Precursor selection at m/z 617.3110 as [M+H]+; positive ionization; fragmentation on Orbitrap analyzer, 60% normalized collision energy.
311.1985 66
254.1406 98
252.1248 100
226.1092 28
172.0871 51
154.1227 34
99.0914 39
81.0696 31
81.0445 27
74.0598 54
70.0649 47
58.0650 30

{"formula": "C33H41ClN8O2", "fragments": "311.1985 C17H23N6+, 254.1406 C14H16N5+, 252.1248 C14H14N5+", "class": "Diazinanes / Piperazines", "smiles": "CCC(=O)NC1CCC(N2C(=O)N(c3ccccc3Cl)Cc3cnc(Nc4ccc(N5CCN(C)CC5)c(C)c4)nc32)CC1"}
